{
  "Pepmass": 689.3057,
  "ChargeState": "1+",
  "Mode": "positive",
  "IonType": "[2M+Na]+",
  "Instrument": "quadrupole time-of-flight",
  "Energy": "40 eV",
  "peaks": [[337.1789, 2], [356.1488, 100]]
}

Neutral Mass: 333.1576
Formula: C18H23NO5
